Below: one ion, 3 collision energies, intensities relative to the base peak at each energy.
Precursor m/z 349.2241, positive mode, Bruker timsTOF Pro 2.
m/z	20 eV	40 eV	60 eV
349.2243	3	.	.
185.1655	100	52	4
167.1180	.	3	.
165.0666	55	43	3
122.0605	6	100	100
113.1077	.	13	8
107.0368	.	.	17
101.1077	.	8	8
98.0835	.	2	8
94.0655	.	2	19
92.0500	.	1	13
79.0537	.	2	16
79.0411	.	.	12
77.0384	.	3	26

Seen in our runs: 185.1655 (C10H21N2O+) tops the low-energy scan, 122.0605 (C7H8NO+) tops the high-energy scan.
{"adduct": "[M+H]+", "formula": "C18H28N4O3", "smiles": "N1(C2CCOCC2)CCN(C(=O)NCc2cccc(OC)n2)C(C)C1", "name": "(2S)-N-[(6-methoxypyridin-2-yl)methyl]-2-methyl-4-(oxan-4-yl)piperazine-1-carboxamide"}
